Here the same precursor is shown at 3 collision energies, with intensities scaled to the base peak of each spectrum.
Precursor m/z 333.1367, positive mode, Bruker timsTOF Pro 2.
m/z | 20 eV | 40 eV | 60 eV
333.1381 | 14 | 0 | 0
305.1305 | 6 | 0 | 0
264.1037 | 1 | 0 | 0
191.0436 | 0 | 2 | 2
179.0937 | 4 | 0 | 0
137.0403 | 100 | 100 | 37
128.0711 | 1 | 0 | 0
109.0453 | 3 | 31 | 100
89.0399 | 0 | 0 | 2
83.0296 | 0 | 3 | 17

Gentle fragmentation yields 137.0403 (C8H6FO+) as the main ion, while stronger fragmentation makes 109.0453 (C7H6F+) the main ion.
{"adduct": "[M+H]+", "fragments": "137.0403 C8H6FO+; 109.0453 C7H6F+", "formula": "C16H17FN4O3", "name": "(3R,4S)-3-(4-fluoro-2-methylbenzamido)-4-(1H-1,2,3-triazol-1-yl)cyclopentane-1-carboxylic acid", "smiles": "Cc1cc(F)ccc1C(=O)NC1CC(C(=O)O)CC1n1ccnn1"}
